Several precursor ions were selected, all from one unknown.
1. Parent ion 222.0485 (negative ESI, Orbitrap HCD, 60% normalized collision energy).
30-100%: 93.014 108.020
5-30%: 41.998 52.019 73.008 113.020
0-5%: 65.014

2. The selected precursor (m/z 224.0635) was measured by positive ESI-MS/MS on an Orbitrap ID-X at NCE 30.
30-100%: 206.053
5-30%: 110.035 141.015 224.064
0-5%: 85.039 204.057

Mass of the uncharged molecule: 223.0558 from 222.0485 as [M-H]-, 223.0562 from 224.0635 as [M+H]+.
Q: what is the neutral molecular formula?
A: C10H7F2N3O
Q: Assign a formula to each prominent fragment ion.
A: from the [M+H]+ precursor, 206.053 C10H6F2N3+; 141.015 C7H3F2O+; 110.035 C4H4N3O+
Q: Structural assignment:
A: O=C(Nc1ccn[nH]1)c1c(F)cccc1F
Q: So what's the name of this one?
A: CRAC intermediate 1
